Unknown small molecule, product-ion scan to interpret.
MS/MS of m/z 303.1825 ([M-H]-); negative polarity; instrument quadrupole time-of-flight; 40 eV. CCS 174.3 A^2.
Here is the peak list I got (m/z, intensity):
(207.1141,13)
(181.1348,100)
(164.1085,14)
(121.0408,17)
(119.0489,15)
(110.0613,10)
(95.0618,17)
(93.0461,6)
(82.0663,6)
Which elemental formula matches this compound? C16H24N4O2
Output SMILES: Cc1cc(CC(=O)NC2(C(=O)NCC3CC3)CCCC2)n[nH]1
